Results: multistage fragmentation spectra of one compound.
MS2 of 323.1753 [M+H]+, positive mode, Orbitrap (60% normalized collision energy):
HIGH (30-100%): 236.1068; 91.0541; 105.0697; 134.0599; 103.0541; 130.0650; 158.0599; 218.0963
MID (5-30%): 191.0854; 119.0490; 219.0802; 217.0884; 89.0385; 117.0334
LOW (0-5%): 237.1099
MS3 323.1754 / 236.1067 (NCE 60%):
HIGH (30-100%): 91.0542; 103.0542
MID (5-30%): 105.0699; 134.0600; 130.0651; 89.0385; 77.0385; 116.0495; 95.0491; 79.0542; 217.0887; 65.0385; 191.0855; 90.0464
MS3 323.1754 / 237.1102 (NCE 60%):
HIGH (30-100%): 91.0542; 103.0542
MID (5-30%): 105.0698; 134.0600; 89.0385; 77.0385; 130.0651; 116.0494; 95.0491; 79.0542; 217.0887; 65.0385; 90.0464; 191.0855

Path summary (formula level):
C20H23N2O2+, minus C4H9NO gives C16H14NO+
Anyone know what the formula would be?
C20H22N2O2
Annotation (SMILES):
CC(C)NC(=O)C(Cc1ccccc1)N1Cc2ccccc2C1=O
